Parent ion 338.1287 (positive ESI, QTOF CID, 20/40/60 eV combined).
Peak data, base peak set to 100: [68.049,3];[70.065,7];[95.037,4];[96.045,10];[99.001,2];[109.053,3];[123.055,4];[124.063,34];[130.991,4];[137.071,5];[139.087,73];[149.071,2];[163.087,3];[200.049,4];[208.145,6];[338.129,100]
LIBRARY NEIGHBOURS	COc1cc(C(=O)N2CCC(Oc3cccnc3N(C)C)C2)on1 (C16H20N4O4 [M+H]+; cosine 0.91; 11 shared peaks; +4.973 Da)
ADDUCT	[M+H]+
CANDIDATE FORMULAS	C14H19N5O3S (+1.7 ppm), C11H18ClF2N7O (-4.5 ppm), C11H23N5O3S2 (-8.3 ppm); 62 CHNOPSFCl formulas within 10 ppm
FORMULA	C14H19N5O3S
DIAGNOSTIC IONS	70.065 = pyrrolinium (proline/pyrrolidine immonium)
GROUPS	sulfonamide; pyridine; pyrrolidine; imidazole
SMILES	CN(C)c1ncccc1OC1CCN(S(=O)(=O)c2c[nH]cn2)C1
